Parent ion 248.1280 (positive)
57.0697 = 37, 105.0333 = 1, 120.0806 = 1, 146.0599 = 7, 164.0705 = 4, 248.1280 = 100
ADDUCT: [M+H]+
FORMULA: C14H17NO3
FRAGMENTS: 164.0705 C9H10NO2+; 146.0599 C9H8NO+; 57.0697 C4H9+
DIAGNOSTIC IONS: 57.0697 = butyl cation
SMILES: CC(C)(C)C(=O)N1CCc2cc(C(=O)O)ccc21
INSTRUMENT: Orbitrap ID-X
COLLISION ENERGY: 20% (normalized)
